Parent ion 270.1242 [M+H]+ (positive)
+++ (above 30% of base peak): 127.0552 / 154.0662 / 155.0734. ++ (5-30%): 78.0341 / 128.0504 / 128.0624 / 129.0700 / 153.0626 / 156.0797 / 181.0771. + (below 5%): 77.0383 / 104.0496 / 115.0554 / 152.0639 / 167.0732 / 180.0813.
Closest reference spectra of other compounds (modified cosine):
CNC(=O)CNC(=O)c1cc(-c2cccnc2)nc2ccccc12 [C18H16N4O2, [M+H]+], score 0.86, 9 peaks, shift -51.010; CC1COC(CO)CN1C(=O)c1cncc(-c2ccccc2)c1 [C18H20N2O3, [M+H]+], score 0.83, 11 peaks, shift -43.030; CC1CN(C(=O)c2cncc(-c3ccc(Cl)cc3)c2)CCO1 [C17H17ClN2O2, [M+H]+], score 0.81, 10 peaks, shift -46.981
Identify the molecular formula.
C15H15N3O2
What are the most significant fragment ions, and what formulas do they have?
181.0771 C12H9N2+, 155.0734 C11H9N+, 154.0662 C11H8N+
Proposed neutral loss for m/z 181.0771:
C3H7NO2
Total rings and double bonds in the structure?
10
Report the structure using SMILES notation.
c1cccc(-c2cncc(C(=O)NC(C)C(N)=O)c2)c1
Annotated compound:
(2S)-2-[(5-phenylpyridin-3-yl)formamido]propanamide
Instrument:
Bruker timsTOF Pro 2
CE:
60 eV
Collision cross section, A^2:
169.8
